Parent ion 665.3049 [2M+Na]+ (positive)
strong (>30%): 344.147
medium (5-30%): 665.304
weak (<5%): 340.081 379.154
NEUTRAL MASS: 321.1576
FORMULA: C17H23NO5
FRAGMENTS: 344.147 C17H23NNaO5+
INSTRUMENT: Bruker timsTOF Pro 2
COLLISION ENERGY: 20 eV
CCS: 265.5
